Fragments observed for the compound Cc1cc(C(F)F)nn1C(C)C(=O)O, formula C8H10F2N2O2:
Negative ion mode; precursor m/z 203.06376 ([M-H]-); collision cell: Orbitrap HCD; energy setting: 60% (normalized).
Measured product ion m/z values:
40.01881:3 50.00314:26 63.02361:3 78.03438:3 111.03591:100[C5H4FN2-] 131.04201:8[C5H5F2N2-] 139.06700:4[C7H8FN2-]
